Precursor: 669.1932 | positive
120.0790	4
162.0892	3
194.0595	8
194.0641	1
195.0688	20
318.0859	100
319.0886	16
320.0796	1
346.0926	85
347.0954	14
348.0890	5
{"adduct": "[2M+Na]+", "neutral_mass": "323.1028", "formula": "C11H16F3N5OS", "fragments": "162.0892 C8H13NNaO+; 120.0790 C6H11NNa+", "rdbe": "5", "name": "1-(3-methylpiperidin-1-yl)-2-{[1-(2,2,2-trifluoroethyl)-1H-1,2,3,4-tetrazol-5-yl]sulfanyl}ethan-1-one", "smiles": "CC1CCCN(C(=O)CSc2nnnn2CC(F)(F)F)C1", "instrument": "Bruker timsTOF Pro 2", "collision_energy": "40 eV", "ccs": "242.4"}
